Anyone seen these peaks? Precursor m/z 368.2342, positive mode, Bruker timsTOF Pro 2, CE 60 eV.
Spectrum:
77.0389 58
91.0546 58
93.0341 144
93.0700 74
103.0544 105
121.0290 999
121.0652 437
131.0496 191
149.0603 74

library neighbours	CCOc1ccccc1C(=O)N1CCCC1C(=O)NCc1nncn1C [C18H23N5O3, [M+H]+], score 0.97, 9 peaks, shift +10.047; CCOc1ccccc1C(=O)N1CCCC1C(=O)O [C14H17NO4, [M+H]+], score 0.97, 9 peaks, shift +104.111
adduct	[M+H]+
candidate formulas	C20H34NO3P (-1.9 ppm), C22H29N3O2 (+2.6 ppm), C17H35FNO4P (-5.0 ppm), C16H34FN3O3S (-9.7 ppm); 32 CHNOPSFCl formulas within 10 ppm
formula	C22H29N3O2
fragments	149.0603 C9H9O2+; 131.0496 C9H7O+; 121.0652 C8H9O+; 121.0290 C7H5O2+; 103.0544 C8H7+; 93.0700 C7H9+; 93.0341 C6H5O+; 91.0546 C7H7+
diagnostic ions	91.0546 = benzyl/tropylium, 77.0389 = phenyl
smiles	O(CC)c1ccccc1C(=O)Nc1ccc(CN2CCN(CC)CC2)cc1
name	2-ethoxy-N-{4-[(4-ethylpiperazin-1-yl)methyl]phenyl}benzamide
